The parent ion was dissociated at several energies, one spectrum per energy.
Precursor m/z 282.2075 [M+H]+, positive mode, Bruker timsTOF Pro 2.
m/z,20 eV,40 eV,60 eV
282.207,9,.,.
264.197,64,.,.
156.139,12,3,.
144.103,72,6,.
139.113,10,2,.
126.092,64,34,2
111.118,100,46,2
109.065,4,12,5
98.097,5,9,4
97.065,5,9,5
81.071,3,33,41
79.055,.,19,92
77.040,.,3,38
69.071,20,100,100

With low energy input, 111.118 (C8H15+) is the prominent product ion; with high energy input, 69.071 (C5H9+) is.
Fragments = 264.197 C16H26NO2+, 156.139 C9H18NO+, 144.103 C7H14NO2+, 139.113 C9H15O+, 126.092 C7H12NO+, 111.118 C8H15+, 109.065 C7H9O+, 81.071 C6H9+
Formula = C16H27NO3
Smiles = C1CCCCCC(C(=O)NCC(CC2CC2)C(=O)O)C1
Name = 3-(cyclooctylformamido)-2-(cyclopropylmethyl)propanoic acid
